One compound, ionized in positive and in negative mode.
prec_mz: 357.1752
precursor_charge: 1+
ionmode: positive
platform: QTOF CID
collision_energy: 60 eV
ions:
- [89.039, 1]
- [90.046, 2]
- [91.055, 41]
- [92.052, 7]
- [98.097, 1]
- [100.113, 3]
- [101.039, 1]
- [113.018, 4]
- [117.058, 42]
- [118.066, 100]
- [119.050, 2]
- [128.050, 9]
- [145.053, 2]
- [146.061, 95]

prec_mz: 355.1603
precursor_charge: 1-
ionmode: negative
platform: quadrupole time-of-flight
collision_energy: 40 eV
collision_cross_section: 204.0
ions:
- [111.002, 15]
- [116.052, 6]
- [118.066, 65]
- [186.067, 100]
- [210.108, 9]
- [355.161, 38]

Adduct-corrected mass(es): 356.1679 from 357.1752 as [M+H]+, 356.1676 from 355.1603 as [M-H]-.
{"formula": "C19H24N4OS", "fragments": "from the [M-H]- precursor, 210.108 C10H16N3S-, 118.066 C8H8N-, 111.002 C4H3N2S-", "smiles": "CC1CCCN(Cc2csc(NC(=O)C3CC3c3cccnc3)n2)C1", "name": "N-{4-[(3-methylpiperidin-1-yl)methyl]-1,3-thiazol-2-yl}-2-(pyridin-3-yl)cyclopropane-1-carboxamide"}
